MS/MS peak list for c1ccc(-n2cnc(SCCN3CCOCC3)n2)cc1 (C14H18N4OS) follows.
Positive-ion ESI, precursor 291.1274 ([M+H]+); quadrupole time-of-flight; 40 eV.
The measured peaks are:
70.0652;9 "C4H8N+" | 84.0808;6 "C5H10N+" | 86.0965;3 "C5H12N+" | 114.0915;100 "C6H12NO+" | 204.0596;3 "C10H10N3S+"
Ion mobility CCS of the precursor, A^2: 164.1
